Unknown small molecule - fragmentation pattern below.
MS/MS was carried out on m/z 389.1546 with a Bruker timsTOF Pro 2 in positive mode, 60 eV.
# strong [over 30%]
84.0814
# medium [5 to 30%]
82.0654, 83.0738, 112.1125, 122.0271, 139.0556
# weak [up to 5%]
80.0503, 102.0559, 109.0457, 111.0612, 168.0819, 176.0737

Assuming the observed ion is [M+H]+, M is 389.1546 - 1.0073 = 388.1473 Da.
formula_candidates=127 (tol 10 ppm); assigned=C17H25FN2O5S; error=+1.3 ppm; rdbe=6
Peak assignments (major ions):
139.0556 C8H8FO+, loss of C9H18N2O4S
122.0271 C3H8NO2S+, loss of C14H18FNO3
112.1125 C7H14N+, loss of C10H12FNO5S
84.0814 C5H10N+, loss of C12H16FNO5S; tetrahydropyridinium (piperidine type)
82.0654 C5H8N+, loss of C12H18FNO5S
Candidate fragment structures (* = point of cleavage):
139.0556 *CCOc1ccccc1F
84.0814 *C1CCN(*)CC1
82.0654 *C1CCN(*)CC1
Answer: 2-{[1-(ethanesulfonyl)piperidin-4-yl][2-(2-fluorophenoxy)ethyl]amino}acetic acid; C17H25FN2O5S; O(CCN(CC(=O)O)C1CCN(S(=O)(=O)CC)CC1)c1ccccc1F
